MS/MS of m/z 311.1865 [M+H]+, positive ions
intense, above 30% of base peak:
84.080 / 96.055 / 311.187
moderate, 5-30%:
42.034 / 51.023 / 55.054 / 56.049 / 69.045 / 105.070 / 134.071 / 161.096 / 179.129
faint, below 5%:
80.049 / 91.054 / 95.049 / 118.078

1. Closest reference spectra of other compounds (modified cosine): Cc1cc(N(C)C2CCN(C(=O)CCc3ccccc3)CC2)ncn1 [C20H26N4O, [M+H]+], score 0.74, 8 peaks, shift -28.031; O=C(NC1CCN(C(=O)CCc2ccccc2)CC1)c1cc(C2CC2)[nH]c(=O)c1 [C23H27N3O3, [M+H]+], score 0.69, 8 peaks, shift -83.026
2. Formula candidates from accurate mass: C18H22N4O (-0.4 ppm), C18H30S2 (+1.1 ppm), C10H26N6O3S (+1.7 ppm); 12 CHNOPSFCl formulas within 5 ppm
3. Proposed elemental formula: C18H22N4O
4. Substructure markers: 84.080 = tetrahydropyridinium (piperidine type)
5. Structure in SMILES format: O=C(CCc1ccccc1)N1CCC(Nc2ccncn2)CC1
6. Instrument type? Orbitrap ID-X, MSn scans merged into one pseudo-MS2
7. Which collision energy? merged NCE 20/30/40/45/60
